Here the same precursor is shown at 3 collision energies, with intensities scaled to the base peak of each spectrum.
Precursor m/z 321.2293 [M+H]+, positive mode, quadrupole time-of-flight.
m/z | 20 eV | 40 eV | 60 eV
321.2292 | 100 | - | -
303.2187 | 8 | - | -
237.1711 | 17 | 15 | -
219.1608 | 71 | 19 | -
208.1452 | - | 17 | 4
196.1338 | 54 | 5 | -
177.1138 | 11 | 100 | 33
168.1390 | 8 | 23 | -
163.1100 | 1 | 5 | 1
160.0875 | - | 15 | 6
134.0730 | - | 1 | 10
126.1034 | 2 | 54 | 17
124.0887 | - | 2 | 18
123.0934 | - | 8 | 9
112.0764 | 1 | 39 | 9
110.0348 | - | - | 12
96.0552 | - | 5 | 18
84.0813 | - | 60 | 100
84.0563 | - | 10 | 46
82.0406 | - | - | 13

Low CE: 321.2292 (C17H29N4O2+) most intense. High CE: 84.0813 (C5H10N+) most intense.
Fragmentation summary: 237.1711 C12H21N4O+, 219.1608 C12H19N4+, 208.1452 C11H18N3O+, 196.1338 C11H18NO2+, 177.1138 C9H13N4+, 168.1390 C10H18NO+, 160.0875 C9H10N3+, 134.0730 C7H8N3+. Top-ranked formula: C17H28N4O2. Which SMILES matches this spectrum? CC(C)n1cc(NC(=O)C2CCCN(C(=O)C(C)(C)C)C2)cn1. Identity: 1-(2,2-dimethylpropanoyl)-N-[1-(propan-2-yl)-1H-pyrazol-4-yl]piperidine-3-carboxamide.
